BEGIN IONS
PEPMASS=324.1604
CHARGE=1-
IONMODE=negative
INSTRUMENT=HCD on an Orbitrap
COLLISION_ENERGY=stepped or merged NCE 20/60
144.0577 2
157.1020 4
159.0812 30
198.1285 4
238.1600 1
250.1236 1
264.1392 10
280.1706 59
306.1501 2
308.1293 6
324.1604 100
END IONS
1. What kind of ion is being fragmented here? [M-H]-
2. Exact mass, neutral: 325.1678
3. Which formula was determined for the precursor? C20H22NO3-
4. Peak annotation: 308.1293 C19H18NO3-; 280.1706 C19H22NO-; 264.1392 C18H18NO-; 198.1285 C14H16N-
5. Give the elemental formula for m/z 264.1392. C18H18NO-
6. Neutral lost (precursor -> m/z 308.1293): CH4
7. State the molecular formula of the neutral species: C20H23NO3
8. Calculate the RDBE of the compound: 10
9. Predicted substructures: ketone, phenol, benzene ring, pyridine
10. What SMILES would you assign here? Cc1cc(C)c(-c2c(O)[nH]c3c(c2=O)C(=O)CC(C)(C)C3)c(C)c1
